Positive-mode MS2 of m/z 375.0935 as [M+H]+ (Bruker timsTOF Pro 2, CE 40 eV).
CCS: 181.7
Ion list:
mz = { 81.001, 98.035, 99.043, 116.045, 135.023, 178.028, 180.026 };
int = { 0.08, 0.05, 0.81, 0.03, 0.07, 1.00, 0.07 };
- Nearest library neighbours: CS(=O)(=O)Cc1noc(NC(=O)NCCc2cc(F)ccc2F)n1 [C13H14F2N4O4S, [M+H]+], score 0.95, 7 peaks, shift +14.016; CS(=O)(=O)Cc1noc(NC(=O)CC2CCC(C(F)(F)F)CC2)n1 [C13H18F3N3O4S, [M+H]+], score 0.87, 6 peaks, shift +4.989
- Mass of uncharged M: 374.0860
- Formulas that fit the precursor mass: C14H16F2N4O4S (+0.5 ppm), C17H15F5N2S (-3.7 ppm), C8H18F4N4O6S (-5.6 ppm), C11H18Cl2F2N6O2 (+6.9 ppm), C16H19FO7S (+7.1 ppm); 154 CHNOPSFCl formulas within 10 ppm
- Chemical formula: C14H16F2N4O4S
- Key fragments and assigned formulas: 180.026 C9H4F2NO+; 98.035 C3H4N3O+; 81.001 CH5O2S+
- 2D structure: CC(CNC(=O)Nc1nc(CS(C)(=O)=O)no1)c1ccc(F)cc1F
